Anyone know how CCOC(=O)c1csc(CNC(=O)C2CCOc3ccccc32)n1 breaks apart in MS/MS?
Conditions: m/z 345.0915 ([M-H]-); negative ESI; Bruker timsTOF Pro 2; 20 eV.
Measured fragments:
127.9821 20 C4H2NO2S-
133.0658 407 C9H9O-
156.0124 658 C6H6NO2S-
159.0428 24
211.0188 238
301.1025 70 C16H17N2O2S-
345.0921 999 C17H17N2O4S-
CCS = 188.1
